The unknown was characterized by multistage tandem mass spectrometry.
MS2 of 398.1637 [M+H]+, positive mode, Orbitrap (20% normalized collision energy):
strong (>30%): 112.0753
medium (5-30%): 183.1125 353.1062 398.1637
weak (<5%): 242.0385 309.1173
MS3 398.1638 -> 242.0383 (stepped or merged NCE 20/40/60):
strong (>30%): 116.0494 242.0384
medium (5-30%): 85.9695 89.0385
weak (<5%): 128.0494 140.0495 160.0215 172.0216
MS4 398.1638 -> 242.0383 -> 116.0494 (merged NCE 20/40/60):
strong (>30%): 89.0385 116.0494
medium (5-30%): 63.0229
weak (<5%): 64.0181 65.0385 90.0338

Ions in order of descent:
C20H24N5O2S+ -(C8H16N2O)-> C12H8N3OS+ -(C4H2N2OS)-> C8H6N+
formula	C20H23N5O2S
smiles	CN(C)C(=O)N1CCC(C(=O)Nc2ncc(Cc3ccc(C#N)cc3)s2)CC1
